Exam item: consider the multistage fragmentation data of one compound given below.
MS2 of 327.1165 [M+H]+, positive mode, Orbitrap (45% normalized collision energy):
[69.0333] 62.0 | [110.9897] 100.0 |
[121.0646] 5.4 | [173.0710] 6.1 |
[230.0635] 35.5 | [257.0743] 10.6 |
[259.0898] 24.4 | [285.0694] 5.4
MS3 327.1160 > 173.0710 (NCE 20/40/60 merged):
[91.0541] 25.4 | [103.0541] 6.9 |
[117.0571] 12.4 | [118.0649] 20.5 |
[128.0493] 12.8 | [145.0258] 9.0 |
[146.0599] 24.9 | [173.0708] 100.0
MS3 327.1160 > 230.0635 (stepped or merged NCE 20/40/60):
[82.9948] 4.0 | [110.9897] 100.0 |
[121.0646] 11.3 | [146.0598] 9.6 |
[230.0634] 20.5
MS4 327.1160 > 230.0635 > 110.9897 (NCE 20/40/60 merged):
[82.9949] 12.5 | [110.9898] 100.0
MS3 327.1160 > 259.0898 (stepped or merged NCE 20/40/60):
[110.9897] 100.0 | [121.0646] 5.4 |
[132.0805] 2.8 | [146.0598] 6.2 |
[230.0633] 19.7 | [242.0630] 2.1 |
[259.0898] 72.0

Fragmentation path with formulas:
C18H19N2O2S+ -(C8H10OS)-> C10H9N2O+
C18H19N2O2S+ -(C5H7NO)-> C13H12NOS+ -(C8H9N)-> C5H3OS+
C18H19N2O2S+ -(C4H4O)-> C14H15N2OS+
Question: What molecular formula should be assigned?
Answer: C18H18N2O2S
Question: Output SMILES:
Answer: c1cc(NC(=O)c2cccs2)cc2c1CCN(C(=O)C1CC1)C2
